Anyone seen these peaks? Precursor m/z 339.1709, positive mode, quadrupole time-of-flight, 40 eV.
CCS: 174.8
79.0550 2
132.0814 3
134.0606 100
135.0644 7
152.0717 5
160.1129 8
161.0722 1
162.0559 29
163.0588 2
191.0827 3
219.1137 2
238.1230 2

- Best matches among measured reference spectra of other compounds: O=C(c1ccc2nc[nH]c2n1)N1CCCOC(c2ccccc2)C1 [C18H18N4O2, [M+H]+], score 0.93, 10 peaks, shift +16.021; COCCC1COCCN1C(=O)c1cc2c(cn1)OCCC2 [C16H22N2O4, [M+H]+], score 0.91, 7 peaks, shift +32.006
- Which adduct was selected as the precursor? [M+H]+
- State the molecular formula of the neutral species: C20H22N2O3
- Annotate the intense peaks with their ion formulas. 191.0827 C10H11N2O2+, 162.0559 C9H8NO2+, 160.1129 C11H14N+, 134.0606 C8H8NO+, 132.0814 C9H10N+
- SMILES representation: O=C(c1cc2c(cn1)OCCC2)N1CCCOC(c2ccccc2)C1
